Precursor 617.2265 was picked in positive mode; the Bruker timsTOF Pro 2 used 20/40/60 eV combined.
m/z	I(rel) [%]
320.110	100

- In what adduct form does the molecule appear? [2M+Na]+
- Neutral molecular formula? C15H17F2NO3
- RDBE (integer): 7
